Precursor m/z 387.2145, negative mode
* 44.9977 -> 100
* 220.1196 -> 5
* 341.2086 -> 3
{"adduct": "[M+HCOO]-", "formula": "C18H26N6O", "groups": "urea, benzene ring, pyrimidine", "smiles": "Cc1cc(N(C)C)nc(NCCNC(=O)Nc2ccc(C)c(C)c2)n1", "instrument": "Orbitrap ID-X", "collision_energy": "15% (normalized)"}
